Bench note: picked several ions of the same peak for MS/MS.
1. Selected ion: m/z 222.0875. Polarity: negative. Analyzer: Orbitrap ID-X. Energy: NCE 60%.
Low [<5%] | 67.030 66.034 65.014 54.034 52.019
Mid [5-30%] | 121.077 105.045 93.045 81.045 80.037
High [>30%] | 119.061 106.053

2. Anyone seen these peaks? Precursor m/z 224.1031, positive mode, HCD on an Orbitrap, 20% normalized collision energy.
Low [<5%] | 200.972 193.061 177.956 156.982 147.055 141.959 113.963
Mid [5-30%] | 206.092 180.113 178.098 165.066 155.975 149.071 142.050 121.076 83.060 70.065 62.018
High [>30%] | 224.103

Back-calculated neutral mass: 223.0948 from 222.0875 as [M-H]-; 223.0958 from 224.1031 as [M+H]+.
1. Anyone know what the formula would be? C10H13N3O3
2. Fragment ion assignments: from the [M-H]- precursor, 121.077 C7H9N2-; 119.061 C7H7N2-; 106.053 C6H6N2-; 105.045 C6H5N2-; 80.037 C4H4N2-
3. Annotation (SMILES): CN1C(=O)CC(C(=O)O)C1c1ccnn1C
